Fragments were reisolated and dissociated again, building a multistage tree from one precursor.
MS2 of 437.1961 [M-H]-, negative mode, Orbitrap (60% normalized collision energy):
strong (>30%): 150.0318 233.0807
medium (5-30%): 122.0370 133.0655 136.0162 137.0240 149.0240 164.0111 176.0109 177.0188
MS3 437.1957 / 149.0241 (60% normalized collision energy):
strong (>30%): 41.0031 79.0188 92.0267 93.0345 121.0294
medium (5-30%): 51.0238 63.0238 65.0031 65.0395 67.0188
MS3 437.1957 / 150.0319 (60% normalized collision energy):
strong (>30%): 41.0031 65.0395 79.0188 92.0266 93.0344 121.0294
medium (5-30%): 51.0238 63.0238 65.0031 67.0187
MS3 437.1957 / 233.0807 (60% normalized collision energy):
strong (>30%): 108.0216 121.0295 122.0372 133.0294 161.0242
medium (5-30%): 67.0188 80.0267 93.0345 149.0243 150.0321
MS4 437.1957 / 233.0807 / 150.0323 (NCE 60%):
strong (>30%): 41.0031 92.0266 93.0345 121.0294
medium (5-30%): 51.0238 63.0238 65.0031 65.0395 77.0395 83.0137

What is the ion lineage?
C26H29O6-, minus C18H24O3 gives C8H5O3-
C26H29O6-, minus C18H23O3 gives C8H6O3-
C26H29O6-, minus C13H16O2 gives C13H13O4-, minus C5H7O gives C8H6O3-
What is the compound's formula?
C26H30O6
Compound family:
Phenylpropanoids and polyketides > Isoflavonoids > O-methylated isoflavonoids
Anyone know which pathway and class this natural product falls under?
Shikimates and Phenylpropanoids; Isoflavonoids; Isoflavanones
Annotated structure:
C=CC(C)(C)c1cc(C2COc3cc(O)c(CC=C(C)C)c(O)c3C2=O)c(OC)cc1O
What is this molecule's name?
Tomentosanol A
Which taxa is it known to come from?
Sophora tonkinensis, Sophora tomentosa
